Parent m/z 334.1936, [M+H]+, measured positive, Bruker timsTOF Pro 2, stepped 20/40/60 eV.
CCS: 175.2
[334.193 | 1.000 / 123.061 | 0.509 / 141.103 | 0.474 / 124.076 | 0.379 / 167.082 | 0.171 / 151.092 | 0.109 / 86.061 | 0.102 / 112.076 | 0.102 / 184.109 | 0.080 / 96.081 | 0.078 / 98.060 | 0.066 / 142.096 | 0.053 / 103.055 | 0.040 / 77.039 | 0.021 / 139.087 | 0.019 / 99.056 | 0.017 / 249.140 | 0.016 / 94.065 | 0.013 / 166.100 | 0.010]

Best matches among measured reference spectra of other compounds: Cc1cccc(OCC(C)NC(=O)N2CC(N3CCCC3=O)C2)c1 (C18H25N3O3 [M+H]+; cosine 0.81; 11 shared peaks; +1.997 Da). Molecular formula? C18H24FN3O2. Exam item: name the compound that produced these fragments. N-[1-(4-fluoro-2-methylphenyl)propan-2-yl]-3-(2-oxopyrrolidin-1-yl)azetidine-1-carboxamide. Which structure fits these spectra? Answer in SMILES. Cc1cc(F)ccc1CC(C)NC(=O)N1CC(N2CCCC2=O)C1.
